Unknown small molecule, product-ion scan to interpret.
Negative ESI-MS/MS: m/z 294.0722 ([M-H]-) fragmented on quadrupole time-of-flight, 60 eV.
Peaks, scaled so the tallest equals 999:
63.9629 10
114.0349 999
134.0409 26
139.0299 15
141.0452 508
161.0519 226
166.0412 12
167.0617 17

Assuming [M-H]-, what neutral mass results? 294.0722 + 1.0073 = 295.0795 Da.
formula_candidates=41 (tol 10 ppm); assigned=C13H14FN3O2S; error=+1.4 ppm; rdbe=8
How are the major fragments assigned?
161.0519 C9H6FN2-, loss of C4H7NO2S
141.0452 C9H5N2-, loss of C4H8FNO2S
Possible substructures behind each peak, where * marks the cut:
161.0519 *c1ccc(-n2cccn2)c(F)c1
141.0452 *c1ccc(-n2cccn2)c(*)c1
ID: c1ccnn1-c1ccc(S(=O)(=O)NC2(C)CC2)cc1F  FORMULA: C13H14FN3O2S
